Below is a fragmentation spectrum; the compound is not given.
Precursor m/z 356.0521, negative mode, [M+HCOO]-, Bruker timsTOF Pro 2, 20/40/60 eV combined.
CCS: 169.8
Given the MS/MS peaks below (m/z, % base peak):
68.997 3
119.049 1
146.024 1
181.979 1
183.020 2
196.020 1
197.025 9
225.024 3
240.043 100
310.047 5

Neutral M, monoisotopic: 311.0536. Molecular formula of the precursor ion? C13H14ClF3NO5-. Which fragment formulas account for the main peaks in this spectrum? 310.047 C12H12ClF3NO3-, 240.043 C11H11ClNO3-, 68.997 CF3-. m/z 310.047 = C12H12ClF3NO3-. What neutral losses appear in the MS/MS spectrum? CH2O2 (formic acid from the adduct) to 310.047. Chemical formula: C12H13ClF3NO3. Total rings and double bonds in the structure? 5. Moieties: amide; alcohol; methoxy; benzene ring; trifluoromethyl; aryl chloride. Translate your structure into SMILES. COc1cc(C(=O)N(C)CC(O)C(F)(F)F)ccc1Cl.
